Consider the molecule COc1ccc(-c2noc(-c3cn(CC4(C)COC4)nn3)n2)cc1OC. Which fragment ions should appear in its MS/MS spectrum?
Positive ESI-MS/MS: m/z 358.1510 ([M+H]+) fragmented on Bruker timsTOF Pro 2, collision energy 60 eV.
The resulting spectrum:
strong (>30%): 110.037 125.061 177.067 202.062
medium (5-30%): 77.040 94.042 94.066 95.014 116.039 122.037 123.045 134.048 172.051 186.066 188.046 230.055
